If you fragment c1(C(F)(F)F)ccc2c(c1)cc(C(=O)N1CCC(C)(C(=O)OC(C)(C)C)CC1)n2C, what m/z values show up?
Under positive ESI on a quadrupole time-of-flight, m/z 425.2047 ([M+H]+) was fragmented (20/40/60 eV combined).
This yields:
369.143 87 C18H20F3N2O3+
323.136 3 C17H18F3N2O+
226.048 100 C11H7F3NO+
198.053 8 C10H7F3N+
170.082 17 C8H12NO3+
157.026 26
142.087 19 C7H12NO2+
98.097 10 C6H12N+
82.065 6 C5H8N+
81.070 3 C6H9+
